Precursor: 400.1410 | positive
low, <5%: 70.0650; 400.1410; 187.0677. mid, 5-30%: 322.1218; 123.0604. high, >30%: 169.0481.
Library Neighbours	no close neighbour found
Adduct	[M+H]+
Neutral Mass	399.1341
Formula	C17H20F3N5OS
Diagnostic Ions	70.0650 = pyrrolinium (proline/pyrrolidine immonium)
Groups	amide, secondary amine, thioether, benzene ring, pyrrolidine, aryl fluoride
Smiles	CSCc1cc(F)ccc1CNC(=O)c1nnn(C2CCNC2)c1C(F)F
Instrument	Orbitrap ID-X
Collision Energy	20% (normalized)
